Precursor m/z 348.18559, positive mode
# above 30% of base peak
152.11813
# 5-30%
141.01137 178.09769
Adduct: [M+H]+
Neutral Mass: 347.1780
Formula: C17H25N5OS
Fragments: 178.09769 C9H12N3O+, 152.11813 C8H14N3+, 141.01137 C5H5N2OS+
Groups: urea; piperidine; imidazole; thiazole
Smiles: s1ccnc1CNC(=O)N1CCCC(c2cncn2C(C)(C)C)C1
Instrument: Orbitrap ID-X
Collision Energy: NCE 30%
